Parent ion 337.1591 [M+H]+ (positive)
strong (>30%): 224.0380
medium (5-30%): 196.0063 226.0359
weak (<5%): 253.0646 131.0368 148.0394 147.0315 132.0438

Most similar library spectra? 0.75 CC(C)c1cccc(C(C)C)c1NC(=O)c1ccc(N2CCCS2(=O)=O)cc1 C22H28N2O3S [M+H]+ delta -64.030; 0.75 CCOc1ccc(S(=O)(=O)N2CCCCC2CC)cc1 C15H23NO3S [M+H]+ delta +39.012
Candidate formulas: C17H24N2O3S (+3.2 ppm), C10H21FN8O2S (+7.7 ppm), C17H27ClF2S (+8.4 ppm); 49 CHNOPSFCl formulas within 10 ppm
What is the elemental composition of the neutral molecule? C17H24N2O3S
Label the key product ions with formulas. 253.0646 C11H13N2O3S+; 224.0380 C10H10NO3S+; 196.0063 C8H6NO3S+; 131.0368 C8H5NO+
Can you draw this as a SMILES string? CCS(=O)(=O)c1ccc2oc(CN3CC(C)(C)C3(C)C)nc2c1
Which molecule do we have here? 5-(ethanesulfonyl)-2-[(2,2,3,3-tetramethylazetidin-1-yl)methyl]-1,3-benzoxazole
Instrument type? Bruker timsTOF Pro 2
CE: 40 eV
CCS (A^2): 188.9
